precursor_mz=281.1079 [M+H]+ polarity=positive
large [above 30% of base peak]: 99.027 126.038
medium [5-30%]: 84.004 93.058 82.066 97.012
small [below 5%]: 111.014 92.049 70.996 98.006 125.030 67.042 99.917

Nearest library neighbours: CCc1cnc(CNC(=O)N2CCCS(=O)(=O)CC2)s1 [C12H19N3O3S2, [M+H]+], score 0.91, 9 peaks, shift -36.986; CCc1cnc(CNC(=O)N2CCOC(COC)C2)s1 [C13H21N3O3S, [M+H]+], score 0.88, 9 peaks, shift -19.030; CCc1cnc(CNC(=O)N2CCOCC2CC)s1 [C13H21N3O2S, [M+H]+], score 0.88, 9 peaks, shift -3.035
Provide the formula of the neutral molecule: C12H16N4O2S
Any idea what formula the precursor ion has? C12H17N4O2S+
Give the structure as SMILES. CCc1cnc(CNC(=O)Nc2c(C)noc2C)s1
MS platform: Bruker timsTOF Pro 2
Which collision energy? 60 eV
